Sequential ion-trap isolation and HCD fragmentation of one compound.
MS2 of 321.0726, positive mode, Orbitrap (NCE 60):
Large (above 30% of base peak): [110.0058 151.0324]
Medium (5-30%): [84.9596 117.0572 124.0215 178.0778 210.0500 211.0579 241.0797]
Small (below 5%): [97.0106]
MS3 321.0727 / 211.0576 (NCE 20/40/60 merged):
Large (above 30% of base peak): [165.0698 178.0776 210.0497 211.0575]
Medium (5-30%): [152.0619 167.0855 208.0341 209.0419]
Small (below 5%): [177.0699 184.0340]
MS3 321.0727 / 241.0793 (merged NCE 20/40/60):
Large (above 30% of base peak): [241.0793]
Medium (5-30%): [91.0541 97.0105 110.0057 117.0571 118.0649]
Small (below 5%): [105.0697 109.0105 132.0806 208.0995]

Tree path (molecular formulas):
C15H17N2O2S2+, minus CH6N2O2S gives C14H11S+
C15H17N2O2S2+, minus CH4O2S gives C14H13N2S+
1. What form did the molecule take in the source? [M+H]+
2. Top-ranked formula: C15H16N2O2S2
3. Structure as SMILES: Cc1ccccc1C1CC(c2cccs2)=NN1S(C)(=O)=O
